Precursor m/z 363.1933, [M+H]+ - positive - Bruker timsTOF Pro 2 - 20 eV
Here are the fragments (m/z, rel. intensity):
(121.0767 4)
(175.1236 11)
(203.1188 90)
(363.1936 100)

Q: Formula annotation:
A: C20H22N6O
Q: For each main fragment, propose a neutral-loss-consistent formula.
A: 203.1188 C12H15N2O+, 175.1236 C11H15N2+, 121.0767 C7H9N2+
Q: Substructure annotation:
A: amide; benzene ring; pyridine; piperidine
Q: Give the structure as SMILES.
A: N(C(=O)C1CCN(c2ccc(C)cn2)CC1)c1ccc(-c2nnc[nH]2)cc1
